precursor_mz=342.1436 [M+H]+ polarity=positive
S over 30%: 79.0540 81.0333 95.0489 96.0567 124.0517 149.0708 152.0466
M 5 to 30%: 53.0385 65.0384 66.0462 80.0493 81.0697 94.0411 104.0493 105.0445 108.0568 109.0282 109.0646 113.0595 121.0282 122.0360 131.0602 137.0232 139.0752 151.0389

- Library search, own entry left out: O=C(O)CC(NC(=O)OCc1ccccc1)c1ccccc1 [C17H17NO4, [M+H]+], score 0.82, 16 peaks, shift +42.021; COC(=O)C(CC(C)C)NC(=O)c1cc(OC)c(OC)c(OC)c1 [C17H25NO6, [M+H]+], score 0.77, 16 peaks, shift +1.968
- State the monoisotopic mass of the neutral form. 341.1376
- Top-ranked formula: C18H19N3O4
- What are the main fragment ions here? 152.0466 C8H8O3+, 149.0708 C8H9N2O+, 139.0752 C8H11O2+, 124.0517 C7H8O2+, 122.0360 C7H6O2+
- Sum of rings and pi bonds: 11
- Canonical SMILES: COc1cc(C=Nn2c(C)cc(C)c(C#N)c2=O)cc(OC)c1OC
- Instrument: Orbitrap ID-X
- Collision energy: 60% (normalized)
